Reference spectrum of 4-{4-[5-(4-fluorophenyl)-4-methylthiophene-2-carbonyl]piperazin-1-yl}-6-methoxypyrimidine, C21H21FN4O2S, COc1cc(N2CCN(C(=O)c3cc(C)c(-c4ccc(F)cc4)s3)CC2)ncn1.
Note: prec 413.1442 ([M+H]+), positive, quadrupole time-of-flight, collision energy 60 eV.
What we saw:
219.028 100 C12H8FOS+
147.061 64
288.086 6 C16H15FNOS+
221.025 6
191.033 6 C11H8FS+
146.053 3
127.054 2
CCS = 201.9
